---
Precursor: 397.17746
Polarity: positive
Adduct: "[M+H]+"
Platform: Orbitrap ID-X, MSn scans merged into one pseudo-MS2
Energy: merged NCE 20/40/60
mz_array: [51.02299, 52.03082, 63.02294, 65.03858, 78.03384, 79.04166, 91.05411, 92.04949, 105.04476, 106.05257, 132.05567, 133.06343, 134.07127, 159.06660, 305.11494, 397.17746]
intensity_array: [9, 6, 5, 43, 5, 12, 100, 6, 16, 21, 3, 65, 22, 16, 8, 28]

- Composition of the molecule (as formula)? C23H20N6O
- What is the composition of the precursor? C23H21N6O+
- What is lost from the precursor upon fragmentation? C7H8 (toluene) to 305.11494
- What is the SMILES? COc1cccc2c(NCc3ccccc3)nc(-n3c(N)nc4ccccc43)nc12
